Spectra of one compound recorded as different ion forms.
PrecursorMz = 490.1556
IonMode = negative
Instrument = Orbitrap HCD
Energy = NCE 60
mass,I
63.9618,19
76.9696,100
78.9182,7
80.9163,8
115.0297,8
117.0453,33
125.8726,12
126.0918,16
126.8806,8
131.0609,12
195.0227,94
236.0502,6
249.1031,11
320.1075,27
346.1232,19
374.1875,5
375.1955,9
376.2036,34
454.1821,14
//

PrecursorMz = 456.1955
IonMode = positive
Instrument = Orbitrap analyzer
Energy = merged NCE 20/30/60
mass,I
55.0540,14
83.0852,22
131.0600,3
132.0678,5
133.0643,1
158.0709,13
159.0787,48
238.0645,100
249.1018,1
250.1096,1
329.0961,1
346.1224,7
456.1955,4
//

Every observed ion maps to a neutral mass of 455.1862 from 490.1556 as [M+Cl]-; 455.1882 from 456.1955 as [M+H]+.
{"formula": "C24H29N3O4S", "fragments": "from the [M+Cl]- precursor, 320.1075 C15H18N3O3S-, 195.0227 C8H7N2O2S-, 117.0453 C7H5N2-, 76.9696 CHO2S-, 63.9618 O2S-", "smiles": "COc1ccc(C2CC(c3cccc(NS(C)(=O)=O)c3)=NN2C(=O)C2CCCCC2)cc1"}
